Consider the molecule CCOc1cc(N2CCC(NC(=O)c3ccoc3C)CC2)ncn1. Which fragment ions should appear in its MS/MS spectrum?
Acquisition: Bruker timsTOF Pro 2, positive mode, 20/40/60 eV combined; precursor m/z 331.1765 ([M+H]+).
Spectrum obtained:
(84.081; 3)[C5H10N+] (109.029; 100)[C6H5O2+] (124.051; 12)[C5H6N3O+] (150.066; 2)[C7H8N3O+] (152.082; 3)[C7H10N3O+] (178.098; 7)[C9H12N3O+] (206.129; 5)[C11H16N3O+] (303.145; 3)[C15H19N4O3+] (331.177; 71)[C17H23N4O3+]
Ion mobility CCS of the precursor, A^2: 185.8
